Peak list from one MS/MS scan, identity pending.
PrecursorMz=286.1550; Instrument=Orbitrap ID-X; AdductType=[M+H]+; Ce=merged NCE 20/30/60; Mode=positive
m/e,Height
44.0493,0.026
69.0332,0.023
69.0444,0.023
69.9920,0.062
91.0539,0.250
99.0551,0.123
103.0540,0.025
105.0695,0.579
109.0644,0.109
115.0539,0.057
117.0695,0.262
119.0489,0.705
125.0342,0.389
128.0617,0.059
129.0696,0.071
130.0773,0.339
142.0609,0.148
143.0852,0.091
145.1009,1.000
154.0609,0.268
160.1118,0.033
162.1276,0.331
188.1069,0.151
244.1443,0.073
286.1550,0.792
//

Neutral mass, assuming [M+H]+: 286.1550 - 1.0073 = 285.1477 Da.
Within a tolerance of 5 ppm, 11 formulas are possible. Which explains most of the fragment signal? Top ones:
C16H19N3O2 0.0 ppm, 100%
C7H21FN7O2P -0.4 ppm, 75%
C13H20FN3O3 -4.0 ppm, 93%
Formula C16H19N3O2 matches the most product ion signal (0.0 ppm, 9 rings plus double bonds).
Main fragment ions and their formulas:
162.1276 C11H16N+, loss of C5H4N2O2
154.0609 C6H8N3O2+, loss of C10H12
145.1009 C11H13+, loss of C5H7N3O2
130.0773 C10H10+, loss of C6H10N3O2
125.0342 C5H5N2O2+, loss of C11H15N
117.0695 C9H9+, loss of C7H11N3O2
105.0695 C8H9+, loss of C8H11N3O2
Output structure Cc1cc(NC(=O)N2CCC(c3ccccc3C)C2)no1, formula C16H19N3O2.
